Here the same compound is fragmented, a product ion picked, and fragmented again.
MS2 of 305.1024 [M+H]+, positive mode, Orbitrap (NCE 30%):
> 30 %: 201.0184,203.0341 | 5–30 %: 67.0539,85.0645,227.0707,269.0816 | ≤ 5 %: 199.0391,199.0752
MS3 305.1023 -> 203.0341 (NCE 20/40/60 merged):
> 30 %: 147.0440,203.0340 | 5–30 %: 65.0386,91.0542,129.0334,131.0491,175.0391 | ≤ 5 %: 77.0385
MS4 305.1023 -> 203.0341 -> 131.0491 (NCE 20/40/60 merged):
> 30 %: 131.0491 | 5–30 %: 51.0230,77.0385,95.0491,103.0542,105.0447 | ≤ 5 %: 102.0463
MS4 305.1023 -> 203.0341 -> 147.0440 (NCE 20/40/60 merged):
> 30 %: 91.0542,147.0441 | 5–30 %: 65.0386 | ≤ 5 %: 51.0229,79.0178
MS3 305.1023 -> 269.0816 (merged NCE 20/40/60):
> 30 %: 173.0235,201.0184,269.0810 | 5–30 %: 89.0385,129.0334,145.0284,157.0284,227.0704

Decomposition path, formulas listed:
C16H17O6+ -(C5H10O2)-> C11H7O4+ -(C2O2)-> C9H7O2+
C16H17O6+ -(H4O2)-> C16H13O4+
formula: C16H16O6
smiles: CC(C)(O)C(O)COc1c2occc2cc2ccc(=O)oc12
name: Heraclenol
main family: Rutaceae
